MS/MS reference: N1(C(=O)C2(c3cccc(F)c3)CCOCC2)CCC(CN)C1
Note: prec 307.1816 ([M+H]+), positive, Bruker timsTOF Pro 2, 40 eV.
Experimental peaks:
strong (>30%): 109.0454 135.0610 149.0765 161.0767
medium (5-30%): 121.0452 123.0611 146.0532 179.0873
weak (<5%): 133.0456
Collision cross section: 168.8
